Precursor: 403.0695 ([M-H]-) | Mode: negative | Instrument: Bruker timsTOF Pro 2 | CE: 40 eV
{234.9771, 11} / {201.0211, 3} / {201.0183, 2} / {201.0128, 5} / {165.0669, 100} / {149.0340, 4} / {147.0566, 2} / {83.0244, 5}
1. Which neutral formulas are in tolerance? C21H8N8O2 (-0.6 ppm), C20H18ClFN2O2S (+1.5 ppm), C13H26ClN2O4PS2 (+1.9 ppm), C10H22ClN6O5PS (-7.6 ppm); 242 CHNOPSFCl formulas within 10 ppm
2. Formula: C20H18ClFN2O2S
3. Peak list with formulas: 234.9771 C12H5ClFS-, 165.0669 C8H9N2O2-
4. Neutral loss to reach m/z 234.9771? C8H12N2O2
5. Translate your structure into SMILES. C1C(=O)NCC12CC(NC(=O)c1c(F)cccc1Sc1ccc(Cl)cc1)C2
